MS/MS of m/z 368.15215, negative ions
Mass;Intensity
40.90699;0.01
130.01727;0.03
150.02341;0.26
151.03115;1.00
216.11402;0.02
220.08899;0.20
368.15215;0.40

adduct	[M-H]-
formula	C19H20FN5O2
smiles	n1c(NC2CCN(C(=O)c3n[nH]c4c3CCCC4)C2)oc2cccc(F)c12
instrument	Orbitrap ID-X, MSn scans merged into one pseudo-MS2
collision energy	merged NCE 20/40/45/60
